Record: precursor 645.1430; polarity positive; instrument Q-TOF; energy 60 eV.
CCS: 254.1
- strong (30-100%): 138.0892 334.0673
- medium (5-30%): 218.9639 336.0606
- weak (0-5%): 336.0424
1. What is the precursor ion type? [2M+Na]+
2. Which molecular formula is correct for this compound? C13H17N3O2S2
3. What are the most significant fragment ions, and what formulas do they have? 138.0892 C6H13NNaO+
4. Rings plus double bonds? 7
5. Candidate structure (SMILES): Cc1cc2sc(NC(=O)N3CCC(C(C)O)C3)nc2s1
6. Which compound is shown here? 3-(1-hydroxyethyl)-N-{5-methylthieno[2,3-d][1,3]thiazol-2-yl}pyrrolidine-1-carboxamide
